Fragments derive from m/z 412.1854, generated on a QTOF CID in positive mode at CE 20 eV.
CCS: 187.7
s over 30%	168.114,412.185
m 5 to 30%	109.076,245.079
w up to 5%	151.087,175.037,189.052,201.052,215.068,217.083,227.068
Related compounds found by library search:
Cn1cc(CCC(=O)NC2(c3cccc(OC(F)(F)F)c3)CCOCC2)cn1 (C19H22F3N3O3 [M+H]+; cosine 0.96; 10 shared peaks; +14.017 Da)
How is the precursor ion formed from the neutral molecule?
[M+H]+
Exact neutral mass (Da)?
411.1770
Molecular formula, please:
C20H24F3N3O3
Which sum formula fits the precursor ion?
C20H25F3N3O3+
Fragment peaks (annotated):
245.079 C12H12F3O2+; 168.114 C8H14N3O+; 109.076 C6H9N2+
Q: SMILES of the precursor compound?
Cc1nn(C)cc1CCC(=O)NC1(c2cccc(OC(F)(F)F)c2)CCOCC1
